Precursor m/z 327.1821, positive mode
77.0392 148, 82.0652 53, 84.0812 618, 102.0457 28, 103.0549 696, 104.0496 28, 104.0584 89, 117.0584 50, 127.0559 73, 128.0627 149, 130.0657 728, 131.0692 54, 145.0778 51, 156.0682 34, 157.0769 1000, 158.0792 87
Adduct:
[M+H]+
Theoretical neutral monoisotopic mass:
326.1743
Formulas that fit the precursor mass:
C10H24ClFN8O (+0.8 ppm), C9H24FN8O2P (+1.3 ppm), C18H22N4O2 (+1.7 ppm), C10H27ClN8S (-6.0 ppm), C16H32Cl2O2 (-9.5 ppm); 34 CHNOPSFCl formulas within 10 ppm
Q: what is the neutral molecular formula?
C18H22N4O2
Peak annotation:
157.0769 C10H9N2+, 156.0682 C10H8N2+, 145.0778 C9H9N2+, 84.0812 C5H10N+, 82.0652 C5H8N+, 77.0392 C6H5+
The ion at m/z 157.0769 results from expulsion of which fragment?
C8H14N2O2
Propose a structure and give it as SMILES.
c1(-c2ccccc2)cnn(CC(=O)NC2CCN(C(C)=O)CC2)c1
Any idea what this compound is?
N-(1-acetylpiperidin-4-yl)-2-(4-phenyl-1H-pyrazol-1-yl)acetamide
Which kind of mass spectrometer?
Bruker timsTOF Pro 2
Collision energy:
60 eV
Collision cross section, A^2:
178.7
